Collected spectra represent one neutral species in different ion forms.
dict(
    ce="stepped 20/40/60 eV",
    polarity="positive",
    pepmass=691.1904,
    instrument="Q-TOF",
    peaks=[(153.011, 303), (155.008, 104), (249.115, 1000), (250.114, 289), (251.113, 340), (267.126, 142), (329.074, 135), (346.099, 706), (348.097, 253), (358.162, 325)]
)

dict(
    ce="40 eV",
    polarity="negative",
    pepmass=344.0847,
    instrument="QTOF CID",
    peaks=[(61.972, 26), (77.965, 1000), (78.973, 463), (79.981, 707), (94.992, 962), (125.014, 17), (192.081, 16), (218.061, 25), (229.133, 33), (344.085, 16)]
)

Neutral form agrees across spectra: 345.0916 from 691.1904 as [2M+H]+, 345.0920 from 344.0847 as [M-H]-.
Which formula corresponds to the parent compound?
C14H20ClN3O3S
Peak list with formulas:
from the [M-H]- precursor, 229.133 C14H17N2O-; 94.992 H3N2O2S-; 79.981 H2NO2S-; 78.973 HNO2S-; 77.965 NO2S-
SMILES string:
Clc1cc(C)ccc1C(=O)N1CCCCC1CNS(N)(=O)=O
Which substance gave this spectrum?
N-{[1-(2-chloro-4-methylbenzoyl)piperidin-2-yl]methyl}aminosulfonamide
